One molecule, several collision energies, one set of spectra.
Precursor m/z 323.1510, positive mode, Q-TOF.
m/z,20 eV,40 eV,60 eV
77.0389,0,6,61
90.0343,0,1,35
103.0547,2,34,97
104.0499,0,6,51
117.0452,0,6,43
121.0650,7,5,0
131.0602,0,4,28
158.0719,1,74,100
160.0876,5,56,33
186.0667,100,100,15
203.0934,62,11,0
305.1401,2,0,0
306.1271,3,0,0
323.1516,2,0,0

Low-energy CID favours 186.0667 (C10H8N3O+), whereas high-energy CID favours 158.0719 (C9H8N3+).
Q: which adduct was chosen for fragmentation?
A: [M+H]+
Q: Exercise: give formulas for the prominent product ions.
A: 203.0934 C10H11N4O+; 186.0667 C10H8N3O+; 160.0876 C9H10N3+; 158.0719 C9H8N3+; 104.0499 C7H6N+; 103.0547 C8H7+; 90.0343 C6H4N+; 77.0389 C6H5+
Q: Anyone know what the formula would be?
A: C18H18N4O2
Q: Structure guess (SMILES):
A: Cn1cnc(-c2ccc(C(=O)NC(CO)c3ccccc3)cc2)n1
